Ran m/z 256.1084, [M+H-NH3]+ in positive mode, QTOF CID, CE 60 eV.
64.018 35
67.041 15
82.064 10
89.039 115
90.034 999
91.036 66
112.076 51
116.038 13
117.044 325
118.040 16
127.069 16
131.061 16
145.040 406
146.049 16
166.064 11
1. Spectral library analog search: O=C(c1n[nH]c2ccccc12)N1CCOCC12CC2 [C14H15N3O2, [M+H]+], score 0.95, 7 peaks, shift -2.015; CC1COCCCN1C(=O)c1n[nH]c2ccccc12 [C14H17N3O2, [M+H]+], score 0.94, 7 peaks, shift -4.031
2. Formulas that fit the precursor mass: C14H16N4O2 (+1.3 ppm), C11H17FN4O3 (-2.9 ppm), C14H24OS2 (+3.0 ppm), C9H17ClN8 (+4.4 ppm), C8H18F2N4O4 (-7.1 ppm); 21 CHNOPSFCl formulas within 10 ppm
3. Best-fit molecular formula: C14H16N4O2
4. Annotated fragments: 145.040 C8H5N2O+, 117.044 C7H5N2+, 90.034 C6H4N+
5. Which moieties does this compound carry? amide; benzene ring; piperidine; pyrazole
6. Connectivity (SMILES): NC(=O)C1CCCN(C(=O)c2n[nH]c3ccccc23)C1
